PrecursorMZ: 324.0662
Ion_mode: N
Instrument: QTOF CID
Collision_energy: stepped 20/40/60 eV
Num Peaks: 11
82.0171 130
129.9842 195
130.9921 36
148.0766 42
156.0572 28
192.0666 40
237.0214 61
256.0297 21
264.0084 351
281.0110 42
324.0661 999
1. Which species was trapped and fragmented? [M-H]-
2. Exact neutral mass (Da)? 325.0732
3. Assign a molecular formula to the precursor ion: C13H14N3O5S-
4. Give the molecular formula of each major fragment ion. 281.0110 C10H7N3O5S-; 264.0084 C10H6N3O4S-; 192.0666 C10H10NO3-; 148.0766 C9H10NO-; 130.9921 C3H3N2O2S-; 129.9842 C3H2N2O2S-
5. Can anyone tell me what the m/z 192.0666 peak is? C10H10NO3-
6. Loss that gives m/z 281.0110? C3H7
7. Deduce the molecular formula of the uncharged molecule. C13H15N3O5S
8. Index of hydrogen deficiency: 8
9. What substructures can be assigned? carboxylic acid, aniline nitrogen, sulfonamide, benzene ring, imidazole
10. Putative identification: 3-(1H-imidazole-4-sulfonamido)-4-propoxybenzoic acid
11. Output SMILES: CCCOc1ccc(C(=O)O)cc1NS(=O)(=O)c1c[nH]cn1
